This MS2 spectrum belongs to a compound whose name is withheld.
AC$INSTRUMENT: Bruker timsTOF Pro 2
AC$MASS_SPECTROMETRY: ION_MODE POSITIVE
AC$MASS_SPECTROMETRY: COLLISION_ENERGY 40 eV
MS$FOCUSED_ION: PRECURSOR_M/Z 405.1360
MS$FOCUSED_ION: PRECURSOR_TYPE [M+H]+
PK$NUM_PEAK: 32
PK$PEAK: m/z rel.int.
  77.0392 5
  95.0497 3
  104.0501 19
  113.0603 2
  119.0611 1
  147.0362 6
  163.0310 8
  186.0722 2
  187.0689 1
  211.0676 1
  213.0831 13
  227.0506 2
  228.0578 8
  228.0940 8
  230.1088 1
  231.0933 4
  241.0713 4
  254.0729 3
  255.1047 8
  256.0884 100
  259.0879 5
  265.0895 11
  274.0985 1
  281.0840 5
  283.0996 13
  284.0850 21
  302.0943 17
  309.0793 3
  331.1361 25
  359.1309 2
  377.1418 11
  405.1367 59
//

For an [M+H]+ ion, the uncharged species has mass 405.1360 - 1.0073 = 404.1287 Da.
formula_candidates=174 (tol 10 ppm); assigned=C22H17FN4O3; error=+0.6 ppm; rdbe=16
Observed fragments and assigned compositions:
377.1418 C21H18FN4O2+, loss of carbon monoxide (CO)
331.1361 C20H16FN4+, loss of C2H2O3
283.0996 C15H12FN4O+, loss of C7H6O2
281.0840 C15H10FN4O+, loss of C7H8O2
265.0895 C15H10FN4+, loss of C7H8O3
255.1047 C14H12FN4+, loss of C8H6O3
254.0729 C14H9FN3O+, loss of C8H9NO2
Our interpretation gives 3-{9-fluoro-2-oxo-3-phenyl-2H-[1,2,4]triazino[2,3-c]quinazolin-6-yl}cyclopentane-1-carboxylic acid (C22H17FN4O3): O=C(O)C1CCC(c2nc3cc(F)ccc3c3nc(=O)c(-c4ccccc4)nn23)C1
